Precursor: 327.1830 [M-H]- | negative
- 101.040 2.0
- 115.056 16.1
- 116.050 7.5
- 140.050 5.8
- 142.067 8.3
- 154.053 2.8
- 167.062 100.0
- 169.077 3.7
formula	C18H24N4O2
groups	methoxy, urea, benzene ring, imidazole
smiles	CCC(COC)NC(=O)N1CCc2[nH]cnc2C1c1ccccc1
instrument	Bruker timsTOF Pro 2
collision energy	60 eV
ccs	183.2
